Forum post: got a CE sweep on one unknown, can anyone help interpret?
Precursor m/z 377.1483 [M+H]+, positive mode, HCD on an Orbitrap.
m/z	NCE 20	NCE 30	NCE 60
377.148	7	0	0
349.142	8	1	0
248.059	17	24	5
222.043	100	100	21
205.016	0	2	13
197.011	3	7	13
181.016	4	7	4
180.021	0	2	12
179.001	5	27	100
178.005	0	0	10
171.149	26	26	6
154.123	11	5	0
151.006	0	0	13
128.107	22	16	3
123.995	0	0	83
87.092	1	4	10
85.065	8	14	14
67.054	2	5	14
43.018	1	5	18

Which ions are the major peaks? 180.021 C9H7ClNO+, 178.005 C9H5ClNO+, 171.149 C9H19N2O+, 154.123 C9H16NO+, 128.107 C7H14NO+, 123.995 C6H3ClN+, 85.065 C5H9O+, 67.054 C5H7+. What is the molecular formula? C17H21ClN6O2. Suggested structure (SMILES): O=C(c1cc(Cl)ccc1-n1cnnn1)N1CCN(CC2CCCO2)CC1.
